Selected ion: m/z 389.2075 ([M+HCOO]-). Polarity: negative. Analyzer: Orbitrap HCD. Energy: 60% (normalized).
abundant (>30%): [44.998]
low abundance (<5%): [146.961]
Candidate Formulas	C15H29ClN6O (+0.5 ppm), C10H26F2N8O3 (-0.9 ppm), C20H28N2O3 (-2.0 ppm), C13H25FN8O2 (+2.5 ppm), C15H31F3N2OS (-4.7 ppm); 14 CHNOPSFCl formulas within 5 ppm
Formula	C20H28N2O3
Precursor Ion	C21H29N2O5-
Rdbe	8
Groups	amide; benzene ring; piperidine
Smiles	CCCC(=O)N1CCCC(COc2ccc(C(=O)NC3CC3)cc2)C1
Name	4-[(1-BUTANOYLPIPERIDIN-3-YL)METHOXY]-N-CYCLOPROPYLBENZAMIDE
